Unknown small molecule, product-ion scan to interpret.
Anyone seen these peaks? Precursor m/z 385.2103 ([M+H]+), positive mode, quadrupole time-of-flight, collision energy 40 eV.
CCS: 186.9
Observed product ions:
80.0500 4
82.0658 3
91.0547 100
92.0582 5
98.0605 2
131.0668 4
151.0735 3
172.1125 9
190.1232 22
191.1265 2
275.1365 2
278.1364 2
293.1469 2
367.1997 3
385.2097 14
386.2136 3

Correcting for [M+H]+, the parent compound comes out at 385.2103 - 1.0073 = 384.2030 Da.
Elemental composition C20H27F3N2O2 (+1.5 ppm, RDBE 7), picked from 64 formulas within 10 ppm.
Interpreting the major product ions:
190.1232 C12H16NO+, loss of C8H12F3NO
172.1125 C12H14N+, loss of C8H14F3NO2
151.0735 C7H10F3+, loss of C13H18N2O2
131.0668 C7H9F2+, loss of C13H19FN2O2
91.0547 C7H7+, loss of C13H21F3N2O2; benzyl/tropylium
80.0500 C5H6N+, loss of C15H22F3NO2
Compound: O=C(NCC1CC(O)CN1Cc1ccccc1)C1CCCCC1C(F)(F)F; Formula: C20H27F3N2O2
The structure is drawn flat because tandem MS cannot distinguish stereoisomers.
